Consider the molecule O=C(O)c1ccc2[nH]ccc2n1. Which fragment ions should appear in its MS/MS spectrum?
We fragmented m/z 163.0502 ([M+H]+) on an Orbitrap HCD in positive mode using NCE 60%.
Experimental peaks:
m/z 135.0551 [58] "C7H7N2O+"; 117.0445 [100] "C7H5N2+"; 108.0442 [3]; 90.0336 [26]; 63.0227 [12].
